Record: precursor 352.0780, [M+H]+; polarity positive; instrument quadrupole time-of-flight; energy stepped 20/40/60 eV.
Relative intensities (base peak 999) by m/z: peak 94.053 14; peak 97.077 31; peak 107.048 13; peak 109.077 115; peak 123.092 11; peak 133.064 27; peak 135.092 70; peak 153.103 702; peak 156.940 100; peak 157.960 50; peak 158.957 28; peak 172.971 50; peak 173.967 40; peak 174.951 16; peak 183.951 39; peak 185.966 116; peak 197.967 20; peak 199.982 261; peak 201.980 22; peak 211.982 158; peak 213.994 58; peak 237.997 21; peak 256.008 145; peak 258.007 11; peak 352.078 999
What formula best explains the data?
C14H18BrN5O
Canonical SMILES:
Cc1cc(C)n(CC2CN(c3ncc(Br)cn3)CCO2)n1
